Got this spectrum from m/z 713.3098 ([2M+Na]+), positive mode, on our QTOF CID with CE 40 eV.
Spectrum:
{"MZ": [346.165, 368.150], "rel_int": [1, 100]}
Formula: C17H20FN5O2
